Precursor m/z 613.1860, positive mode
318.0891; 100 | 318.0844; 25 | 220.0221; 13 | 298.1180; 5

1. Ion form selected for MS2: [2M+Na]+
2. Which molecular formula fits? C13H17N3O3S
3. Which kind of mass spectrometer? Bruker timsTOF Pro 2
4. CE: 20/40/60 eV combined
5. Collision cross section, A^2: 235.9
